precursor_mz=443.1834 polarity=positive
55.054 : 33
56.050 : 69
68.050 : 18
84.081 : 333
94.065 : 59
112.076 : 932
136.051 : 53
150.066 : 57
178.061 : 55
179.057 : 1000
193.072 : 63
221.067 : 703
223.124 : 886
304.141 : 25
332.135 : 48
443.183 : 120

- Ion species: [M+H]+
- State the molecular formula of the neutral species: C21H23FN6O4
- What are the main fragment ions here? 223.124 C12H16FN2O+; 221.067 C9H9N4O3+; 179.057 C7H7N4O2+; 112.076 C6H10NO+; 84.081 C5H10N+
- Fingerprint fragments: 84.081 = tetrahydropyridinium (piperidine type)
- Elucidated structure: N(C(=O)C1CCN(C(=O)CCc2nc3c([nH]2)c(=O)[nH]c(=O)n3C)CC1)c1cccc(F)c1
- Instrument: Orbitrap ID-X
- CE: stepped or merged NCE 20/30/60
